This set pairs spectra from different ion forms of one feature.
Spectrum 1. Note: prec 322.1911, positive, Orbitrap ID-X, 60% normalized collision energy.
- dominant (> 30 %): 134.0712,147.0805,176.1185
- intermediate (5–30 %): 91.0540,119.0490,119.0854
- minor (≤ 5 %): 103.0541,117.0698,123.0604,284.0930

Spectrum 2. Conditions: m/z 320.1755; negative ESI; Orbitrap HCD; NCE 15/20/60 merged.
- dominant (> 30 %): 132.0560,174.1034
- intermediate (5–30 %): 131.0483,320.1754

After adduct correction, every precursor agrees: 321.1838 from 322.1911 as [M+H]+; 321.1828 from 320.1755 as [M-H]-.
1. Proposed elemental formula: C20H23N3O
2. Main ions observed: from the [M+H]+ precursor, 176.1185 C10H14N3+; 147.0805 C10H11O+; 134.0712 C7H8N3+; 119.0490 C8H7O+; 91.0540 C7H7+
3. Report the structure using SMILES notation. c1ccc2nc(NCc3cccc(CC=C)c3O)n(CCC)c2c1
